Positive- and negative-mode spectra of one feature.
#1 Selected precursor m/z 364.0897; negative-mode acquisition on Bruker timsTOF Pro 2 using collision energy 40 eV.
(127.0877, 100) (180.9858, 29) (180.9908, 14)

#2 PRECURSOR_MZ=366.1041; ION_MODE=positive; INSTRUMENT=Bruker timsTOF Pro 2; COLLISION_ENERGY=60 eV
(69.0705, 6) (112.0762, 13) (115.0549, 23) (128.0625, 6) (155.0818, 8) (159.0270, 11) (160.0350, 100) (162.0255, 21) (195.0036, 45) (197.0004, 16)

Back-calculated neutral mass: 365.0970 from 364.0897 as [M-H]-, 365.0968 from 366.1041 as [M+H]+.
Q: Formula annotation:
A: C17H20ClN3O2S
Q: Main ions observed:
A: from the [M-H]- precursor, 127.0877 C6H11N2O-
Q: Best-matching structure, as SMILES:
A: Cc1c(CNC(=O)N2CCC(CC(N)=O)C2)sc2ccc(Cl)cc12
